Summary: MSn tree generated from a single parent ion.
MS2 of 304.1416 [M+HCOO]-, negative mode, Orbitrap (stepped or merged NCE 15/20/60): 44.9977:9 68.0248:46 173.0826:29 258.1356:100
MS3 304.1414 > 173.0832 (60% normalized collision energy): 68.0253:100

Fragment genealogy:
C14H18N5O3- -(C5H9NO3)-> C9H9N4-
Question: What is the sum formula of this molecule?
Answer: C13H17N5O
Question: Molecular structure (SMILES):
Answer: CC(CN)C(=O)Nc1cccc(Cn2cncn2)c1
